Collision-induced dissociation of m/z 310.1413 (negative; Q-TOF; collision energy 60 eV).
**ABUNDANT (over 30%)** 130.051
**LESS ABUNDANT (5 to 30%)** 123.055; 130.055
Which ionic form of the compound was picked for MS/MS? [M-H]-. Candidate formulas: C15H25N3S2 (-1.3 ppm), C14H21N3O5 (+1.5 ppm), C13H26ClNO5 (-4.4 ppm), C15H22FN3OS (+5.8 ppm), C12H18FN7O2 (-6.5 ppm); 27 CHNOPSFCl formulas within 10 ppm. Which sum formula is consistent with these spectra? C14H21N3O5. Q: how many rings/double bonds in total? 6. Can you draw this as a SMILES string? C(=O)(CCc1nc(C(C)(C)C)no1)N1CCOC(C(=O)O)C1.
